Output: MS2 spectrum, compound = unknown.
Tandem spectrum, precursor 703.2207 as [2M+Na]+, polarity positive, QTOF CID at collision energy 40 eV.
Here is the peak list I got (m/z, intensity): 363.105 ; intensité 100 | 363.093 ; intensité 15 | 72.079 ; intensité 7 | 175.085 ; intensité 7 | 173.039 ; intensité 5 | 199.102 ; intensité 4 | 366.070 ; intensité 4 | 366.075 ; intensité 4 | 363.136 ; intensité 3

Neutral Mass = 340.1147
Formula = C15H15F3N4O2
Rdbe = 9
Groups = alcohol, urea, benzene ring, pyrrolidine, pyrazole, trifluoromethyl
Smiles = O=C(Nc1cnn(-c2ccc(C(F)(F)F)cc2)c1)N1CCC(O)C1
